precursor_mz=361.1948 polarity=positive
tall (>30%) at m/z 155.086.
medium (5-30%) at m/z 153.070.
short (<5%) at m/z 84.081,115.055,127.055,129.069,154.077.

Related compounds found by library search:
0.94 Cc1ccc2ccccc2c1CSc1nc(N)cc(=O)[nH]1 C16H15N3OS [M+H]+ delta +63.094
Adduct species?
[M+H]+
Monoisotopic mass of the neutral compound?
360.1871
Formula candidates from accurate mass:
C20H28N2O2S (+1.0 ppm), C17H29FN2O3S (-2.1 ppm), C14H30F2N2O4S (-5.3 ppm), C17H29F5S (-9.7 ppm); 60 CHNOPSFCl formulas within 10 ppm
From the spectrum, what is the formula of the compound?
C20H28N2O2S
For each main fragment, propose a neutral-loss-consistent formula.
155.086 C12H11+; 153.070 C12H9+; 84.081 C5H10N+
What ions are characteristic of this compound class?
84.081 = tetrahydropyridinium (piperidine type)
Which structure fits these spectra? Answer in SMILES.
c12ccccc1ccc(C(C)N1CCC(NS(=O)(=O)CCC)CC1)c2
Instrument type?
Bruker timsTOF Pro 2
CE:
40 eV
CCS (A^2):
187.8
